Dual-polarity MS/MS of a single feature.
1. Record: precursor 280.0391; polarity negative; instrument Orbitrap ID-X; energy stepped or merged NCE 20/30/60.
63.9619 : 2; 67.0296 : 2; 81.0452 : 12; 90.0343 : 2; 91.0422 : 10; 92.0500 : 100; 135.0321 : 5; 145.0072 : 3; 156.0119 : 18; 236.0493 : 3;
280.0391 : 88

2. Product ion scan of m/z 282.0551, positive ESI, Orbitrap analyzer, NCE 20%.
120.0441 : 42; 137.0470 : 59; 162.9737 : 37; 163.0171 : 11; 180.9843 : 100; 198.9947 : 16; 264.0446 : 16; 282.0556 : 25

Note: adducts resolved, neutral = 281.0464 from 280.0391 as [M-H]-; 281.0478 from 282.0551 as [M+H]+.
formula	C11H11N3O4S
fragments	from the [M+H]+ precursor, 264.0446 C11H10N3O3S+, 137.0470 C7H7NO2+, 120.0441 C7H6NO+
smiles	Cn1ccc(S(=O)(=O)Nc2cccc(C(=O)O)c2)n1
